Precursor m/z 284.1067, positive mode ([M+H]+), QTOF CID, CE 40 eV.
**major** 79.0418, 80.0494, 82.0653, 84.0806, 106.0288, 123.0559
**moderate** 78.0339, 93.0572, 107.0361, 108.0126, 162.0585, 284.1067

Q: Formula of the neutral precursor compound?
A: C12H17N3O3S
Q: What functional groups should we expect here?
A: amide; sulfonamide; pyridine; piperidine
Q: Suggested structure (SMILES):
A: CS(=O)(=O)N1CCC(NC(=O)c2ccncc2)CC1
Q: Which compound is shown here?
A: N-(1-methanesulfonylpiperidin-4-yl)pyridine-4-carboxamide
